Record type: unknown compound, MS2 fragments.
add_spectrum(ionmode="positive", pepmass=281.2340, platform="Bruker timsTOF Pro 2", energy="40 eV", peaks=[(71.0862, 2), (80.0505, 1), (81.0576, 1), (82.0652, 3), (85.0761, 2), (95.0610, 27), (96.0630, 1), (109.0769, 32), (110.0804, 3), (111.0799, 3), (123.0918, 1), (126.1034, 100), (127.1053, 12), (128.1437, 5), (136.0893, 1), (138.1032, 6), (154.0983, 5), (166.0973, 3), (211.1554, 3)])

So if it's [M+H]+, the molecule itself is 281.2340 - 1.0073 = 280.2267 Da.
Against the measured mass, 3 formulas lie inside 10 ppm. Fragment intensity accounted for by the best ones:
C15H28N4O +1.5 ppm, 92%
C12H29FN4O2 -2.6 ppm, 5%
C8H25FN10 +7.0 ppm, 9%
The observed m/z 154.0983 matches C7H12N3O+, which is contained in C15H28N4O and absent from C8H25FN10.
Going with C15H28N4O here - most fragments fit it, +1.5 ppm off, RDBE 4.
Key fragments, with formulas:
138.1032 C7H12N3+, loss of C8H17NO
128.1437 C8H18N+, loss of C7H11N3O
126.1034 C6H12N3+, loss of C9H17NO
109.0769 C6H9N2+, loss of C9H20N2O
95.0610 C5H7N2+, loss of C10H22N2O
Possible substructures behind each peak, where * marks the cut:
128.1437 *CN(CC)C(C)C(C)C
126.1034 *Nc1c(C)nn(C)c1C
109.0769 *c1c(C)nn(C)c1C
Our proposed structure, CCN(CC(=O)Nc1c(C)nn(C)c1C)C(C)C(C)C, matches the formula C15H28N4O.
